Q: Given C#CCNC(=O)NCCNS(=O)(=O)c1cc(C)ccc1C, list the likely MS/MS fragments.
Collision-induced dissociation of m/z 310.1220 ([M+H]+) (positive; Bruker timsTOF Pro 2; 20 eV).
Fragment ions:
105.070 39
125.072 13
153.038 6
169.033 28
212.074 30
229.102 100
231.096 5
255.081 15
Collision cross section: 171.0
